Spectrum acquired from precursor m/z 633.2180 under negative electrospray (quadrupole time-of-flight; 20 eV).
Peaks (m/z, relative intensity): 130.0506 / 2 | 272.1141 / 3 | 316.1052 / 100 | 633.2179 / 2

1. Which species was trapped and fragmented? [2M-H]-
2. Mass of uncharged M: 317.1124
3. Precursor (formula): C28H29N10O8-
4. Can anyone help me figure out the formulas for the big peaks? 316.1052 C14H14N5O4-
5. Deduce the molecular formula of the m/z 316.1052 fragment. C14H14N5O4-
6. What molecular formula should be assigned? C14H15N5O4
7. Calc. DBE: 10
8. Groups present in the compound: carboxylic acid, amide, benzene ring, morpholine
9. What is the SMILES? O=C(O)C1COCCN1C(=O)Cc1ccc(-n2cnnn2)cc1
